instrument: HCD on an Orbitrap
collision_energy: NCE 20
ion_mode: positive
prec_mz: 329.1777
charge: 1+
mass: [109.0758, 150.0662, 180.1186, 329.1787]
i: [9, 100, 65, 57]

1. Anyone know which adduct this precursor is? [M+H]+
2. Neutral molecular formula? C18H21FN4O
3. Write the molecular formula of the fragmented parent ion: C18H22FN4O+
4. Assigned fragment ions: 180.1186 C11H15FN+; 150.0662 C7H8N3O+; 109.0758 C6H9N2+
5. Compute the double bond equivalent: 10
6. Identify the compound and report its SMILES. CCc1ncc(NC(=O)N2CCC(Cc3ccc(F)cc3)C2)cn1
